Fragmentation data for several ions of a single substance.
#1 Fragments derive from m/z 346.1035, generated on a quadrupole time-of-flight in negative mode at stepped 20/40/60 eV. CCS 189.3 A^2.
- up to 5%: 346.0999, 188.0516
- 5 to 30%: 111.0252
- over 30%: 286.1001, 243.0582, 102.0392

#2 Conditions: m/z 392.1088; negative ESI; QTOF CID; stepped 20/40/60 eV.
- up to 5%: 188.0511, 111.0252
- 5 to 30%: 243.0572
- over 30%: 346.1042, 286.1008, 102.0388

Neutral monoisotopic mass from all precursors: 347.1108 from 346.1035 as [M-H]-, 347.1106 from 392.1088 as [M+HCOO]-.
Formula	C17H18FN3O2S
Fragments	from the [M+HCOO]- precursor, 346.1042 C17H17FN3O2S-; 286.1008 C15H13FN3O2-; 243.0572 C13H8FN2O2-; 111.0252 C6H4FO-; 102.0388 C4H8NS-
Smiles	O=C(NCc1ccc(Oc2ccc(F)cc2)nc1)N1CCSCC1
